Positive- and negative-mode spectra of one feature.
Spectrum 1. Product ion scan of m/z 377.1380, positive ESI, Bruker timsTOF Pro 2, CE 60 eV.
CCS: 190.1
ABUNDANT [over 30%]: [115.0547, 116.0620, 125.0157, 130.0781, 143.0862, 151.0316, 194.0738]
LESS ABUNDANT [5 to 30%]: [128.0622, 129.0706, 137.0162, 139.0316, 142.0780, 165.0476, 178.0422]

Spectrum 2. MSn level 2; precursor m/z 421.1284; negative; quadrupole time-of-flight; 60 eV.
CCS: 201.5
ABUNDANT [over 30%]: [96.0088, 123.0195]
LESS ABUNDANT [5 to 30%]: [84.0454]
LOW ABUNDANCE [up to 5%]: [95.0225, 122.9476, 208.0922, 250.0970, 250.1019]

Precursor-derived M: 376.1307 from 377.1380 as [M+H]+, 376.1302 from 421.1284 as [M+HCOO]-.
{"formula": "C18H21ClN4O3", "fragments": "from the [M+H]+ precursor, 151.0316 C9H8Cl+, 143.0862 C11H11+, 125.0157 C7H6Cl+, 116.0620 C9H8+, 115.0547 C9H7+", "smiles": "CC1(c2ccc(Cl)cc2)CCN(C(=O)NCc2cc(C(N)=O)no2)CC1"}
